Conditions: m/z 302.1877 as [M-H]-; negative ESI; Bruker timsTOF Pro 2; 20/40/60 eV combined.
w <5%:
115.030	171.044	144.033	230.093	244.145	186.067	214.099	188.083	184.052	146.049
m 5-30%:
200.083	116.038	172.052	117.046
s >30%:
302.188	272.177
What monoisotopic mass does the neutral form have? 303.1947. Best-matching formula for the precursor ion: C17H24N3O2-. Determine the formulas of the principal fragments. 272.177 C16H22N3O-; 200.083 C11H10N3O-; 172.052 C9H6N3O-; 117.046 C7H5N2-; 116.038 C7H4N2-; 115.030 C7H3N2-. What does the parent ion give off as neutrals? CH2O (formaldehyde) to 272.177. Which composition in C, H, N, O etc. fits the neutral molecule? C17H25N3O2. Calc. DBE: 7. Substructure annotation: amide; alcohol; benzene ring; imidazole. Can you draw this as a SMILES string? c1(CO)nc2cc(C(=O)N(CC)CC(CC)CC)ccc2[nH]1.
